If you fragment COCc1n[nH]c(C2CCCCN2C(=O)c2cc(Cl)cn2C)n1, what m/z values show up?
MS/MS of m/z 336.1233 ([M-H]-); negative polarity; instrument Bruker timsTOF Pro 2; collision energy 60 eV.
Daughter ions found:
intense, >30%: 114.0117 [C5H5ClN-]; 221.1041 [C10H13N4O2-]. moderate, 5-30%: 66.0356 [C4H4N-]; 92.0504 [C6H6N-]; 121.0647; 146.0741; 152.0825 [C7H10N3O-]; 162.0677 [C8H8N3O-].
